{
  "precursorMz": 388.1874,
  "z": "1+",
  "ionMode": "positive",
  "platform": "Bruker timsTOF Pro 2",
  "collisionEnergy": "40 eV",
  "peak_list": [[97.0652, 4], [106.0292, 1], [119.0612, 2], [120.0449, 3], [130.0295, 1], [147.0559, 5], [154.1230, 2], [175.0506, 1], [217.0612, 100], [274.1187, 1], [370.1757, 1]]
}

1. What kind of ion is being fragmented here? [M+H]+
2. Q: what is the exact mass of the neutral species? 387.1794
3. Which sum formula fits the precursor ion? C20H26N3O5+
4. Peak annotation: 217.0612 C11H9N2O3+, 147.0559 C8H7N2O+, 97.0652 C6H9O+
5. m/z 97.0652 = C6H9O+
6. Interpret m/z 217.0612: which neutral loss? C9H17NO2
7. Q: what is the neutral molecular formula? C20H25N3O5
8. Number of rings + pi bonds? 10
9. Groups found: amide; benzene ring; morpholine
10. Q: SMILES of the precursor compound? Cc1nc(COc2cccc(C(=O)N3CC(C)OC4(CCOCC4)C3)c2)no1
